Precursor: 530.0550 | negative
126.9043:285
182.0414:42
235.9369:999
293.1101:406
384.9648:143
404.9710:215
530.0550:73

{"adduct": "[M-H]-", "neutral_mass": "531.0631", "formula": "C21H21F3IN3O2", "precursor_ion": "C21H20F3IN3O2-", "fragments": "235.9369 C6H4FIN-, 126.9043 I-", "smiles": "O=C(c1ccc(F)c(F)c1Nc1ccc(I)cc1F)N1CC(O)(C2CCCCN2)C1", "name": "Cobimetinib", "instrument": "Orbitrap ID-X", "collision_energy": "NCE 20%"}
